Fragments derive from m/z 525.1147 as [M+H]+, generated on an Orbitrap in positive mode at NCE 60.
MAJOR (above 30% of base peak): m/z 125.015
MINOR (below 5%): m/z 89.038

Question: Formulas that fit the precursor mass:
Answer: C23H20ClF3N4O5 (0.0 ppm), C16H29ClN2O13S (-0.9 ppm), C24H21N4O8P (-4.3 ppm); 317 CHNOPSFCl formulas within 5 ppm
Question: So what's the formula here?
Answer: C23H20ClF3N4O5
Question: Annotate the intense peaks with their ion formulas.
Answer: 125.015 C7H6Cl+
Question: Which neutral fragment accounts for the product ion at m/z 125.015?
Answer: C16H15F3N4O5
Question: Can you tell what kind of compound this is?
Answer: Purines and purine derivatives
Question: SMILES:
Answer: c1cc(Cl)ccc1Cn1c(Oc2cccc(OC(F)(F)F)c2)nc2c1c(=O)n(CCCO)c(=O)n2C
